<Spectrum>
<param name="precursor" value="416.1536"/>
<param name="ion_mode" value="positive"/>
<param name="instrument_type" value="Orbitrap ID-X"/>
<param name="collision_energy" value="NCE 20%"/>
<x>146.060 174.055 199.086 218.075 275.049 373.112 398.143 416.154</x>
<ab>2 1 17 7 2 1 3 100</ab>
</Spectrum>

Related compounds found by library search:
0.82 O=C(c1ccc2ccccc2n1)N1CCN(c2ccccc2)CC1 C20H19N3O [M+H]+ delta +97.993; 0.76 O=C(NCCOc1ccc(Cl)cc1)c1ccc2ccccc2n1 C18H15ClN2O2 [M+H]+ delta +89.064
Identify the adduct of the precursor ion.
[M+H]+
Formula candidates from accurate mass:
C23H21N5OS (-0.9 ppm), C24H27Cl2NO (-1.6 ppm), C20H22FN5O2S (-3.6 ppm), C11H24F2N9O2PS (-3.9 ppm); 79 CHNOPSFCl formulas within 5 ppm
Identify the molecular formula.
C23H21N5OS
Rings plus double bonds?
16
Which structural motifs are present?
amide, benzene ring, pyridine, piperazine, thiazole
Output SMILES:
c1sc(-c2ccc(N3CCN(C(=O)c4ccc5ccccc5n4)CC3)nc2)nc1C
Record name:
2-{4-[5-(4-METHYL-1,3-THIAZOL-2-YL)PYRIDIN-2-YL]PIPERAZINE-1-CARBONYL}QUINOLINE
